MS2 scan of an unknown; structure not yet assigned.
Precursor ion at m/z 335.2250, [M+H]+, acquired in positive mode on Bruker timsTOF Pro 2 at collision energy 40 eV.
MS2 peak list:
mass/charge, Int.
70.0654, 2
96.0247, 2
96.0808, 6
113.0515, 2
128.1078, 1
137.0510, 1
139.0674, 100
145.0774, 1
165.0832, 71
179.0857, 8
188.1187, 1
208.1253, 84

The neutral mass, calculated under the [M+H]+ assumption, is 335.2250 - 1.0073 = 334.2177 Da.
Accurate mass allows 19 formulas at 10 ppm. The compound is C18H27FN4O (+2.5 ppm, 7 rings plus double bonds).
Consistent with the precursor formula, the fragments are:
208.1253 C11H15FN3+, loss of C7H13NO
165.0832 C9H10FN2+, loss of C9H18N2O
139.0674 C7H8FN2+, loss of C11H20N2O
96.0808 C6H10N+, loss of C12H18FN3O
Assign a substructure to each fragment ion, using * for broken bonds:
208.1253 *C(C)N1CCN(c2ncccc2F)CC1
165.0832 *CCN(CC*)c1ncccc1F
96.0808 *N1CCCCCC1
Result: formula C18H27FN4O, SMILES C1CN(c2ncccc2F)CCN1C(C)C(=O)N1CCCCCC1
